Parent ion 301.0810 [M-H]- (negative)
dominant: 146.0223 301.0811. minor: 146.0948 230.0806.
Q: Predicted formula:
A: C13H13F3N2O3
Q: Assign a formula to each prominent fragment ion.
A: 146.0223 C6H3F3N-
Q: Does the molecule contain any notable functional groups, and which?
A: amide; benzene ring; aryl fluoride
Q: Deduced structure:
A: c1(F)c(F)cc(NC(=O)C(=O)NC2CCOCC2)cc1F
Q: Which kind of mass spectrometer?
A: Bruker timsTOF Pro 2
Q: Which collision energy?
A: 20 eV
Q: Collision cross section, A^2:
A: 168.2
